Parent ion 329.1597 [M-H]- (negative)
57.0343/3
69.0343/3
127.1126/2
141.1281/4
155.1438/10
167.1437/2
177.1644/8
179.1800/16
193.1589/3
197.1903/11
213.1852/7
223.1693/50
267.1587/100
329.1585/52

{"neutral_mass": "330.1679", "formula": "C16H26O7", "precursor_ion": "C16H25O7-", "fragments": "267.1587 C15H23O4-, 223.1693 C14H23O2-, 197.1903 C13H25O-, 177.1644 C13H21-, 155.1438 C10H19O-", "smiles": "CCCCCCCCCCC1C(=O)OC(C(=O)O)C1(O)C(=O)O", "instrument": "Orbitrap ID-X", "collision_energy": "NCE 20%"}
